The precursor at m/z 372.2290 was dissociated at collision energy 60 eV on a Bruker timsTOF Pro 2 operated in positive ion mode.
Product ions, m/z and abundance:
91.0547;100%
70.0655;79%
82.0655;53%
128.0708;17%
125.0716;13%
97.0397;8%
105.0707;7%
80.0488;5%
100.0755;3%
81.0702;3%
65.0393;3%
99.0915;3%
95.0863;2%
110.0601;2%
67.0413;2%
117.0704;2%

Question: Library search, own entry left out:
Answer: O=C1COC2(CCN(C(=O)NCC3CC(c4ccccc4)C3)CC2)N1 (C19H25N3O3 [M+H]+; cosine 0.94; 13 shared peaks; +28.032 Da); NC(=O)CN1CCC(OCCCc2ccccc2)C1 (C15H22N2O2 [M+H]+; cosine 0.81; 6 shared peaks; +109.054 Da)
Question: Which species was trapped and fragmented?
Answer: [M+H]+
Question: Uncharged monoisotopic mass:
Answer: 371.2209
Question: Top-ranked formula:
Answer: C21H29N3O3
Question: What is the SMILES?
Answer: O=C1COC2(CCN(C(=O)NCC3(Cc4ccccc4)CCCC3)CC2)N1
